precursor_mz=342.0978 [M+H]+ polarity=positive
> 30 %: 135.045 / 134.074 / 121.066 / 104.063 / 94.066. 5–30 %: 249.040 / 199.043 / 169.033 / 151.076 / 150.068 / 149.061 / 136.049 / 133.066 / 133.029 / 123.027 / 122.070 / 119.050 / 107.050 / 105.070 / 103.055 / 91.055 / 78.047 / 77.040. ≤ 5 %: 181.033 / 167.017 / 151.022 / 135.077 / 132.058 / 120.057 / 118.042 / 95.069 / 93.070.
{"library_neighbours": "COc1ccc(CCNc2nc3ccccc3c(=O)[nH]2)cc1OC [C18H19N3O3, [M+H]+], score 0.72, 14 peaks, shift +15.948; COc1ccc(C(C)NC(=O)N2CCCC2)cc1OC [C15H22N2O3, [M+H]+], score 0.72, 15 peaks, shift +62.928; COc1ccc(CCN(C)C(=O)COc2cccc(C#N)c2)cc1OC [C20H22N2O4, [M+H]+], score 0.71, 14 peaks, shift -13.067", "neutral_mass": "341.0897", "formula": "C16H17F2NO3S", "fragments": "249.040 C10H11F2O3S+, 199.043 C9H11O3S+, 78.047 C6H6+", "smiles": "COc1cc(C(C)Nc2ccccc2)ccc1S(=O)(=O)C(F)F", "name": "N-[1-(4-difluoromethanesulfonyl-3-methoxyphenyl)ethyl]aniline", "instrument": "Bruker timsTOF Pro 2", "collision_energy": "40 eV", "ccs": "179.8"}
